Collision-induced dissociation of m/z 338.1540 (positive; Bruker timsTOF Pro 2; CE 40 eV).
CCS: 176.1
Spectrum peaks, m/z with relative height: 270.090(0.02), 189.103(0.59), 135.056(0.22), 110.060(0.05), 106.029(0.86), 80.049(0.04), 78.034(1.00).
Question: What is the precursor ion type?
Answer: [M+H]+
Question: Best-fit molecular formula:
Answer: C16H23N3O3S
Question: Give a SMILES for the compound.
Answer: O=C(c1ccccn1)N1CCCC(S(=O)(=O)NC2CCCC2)C1
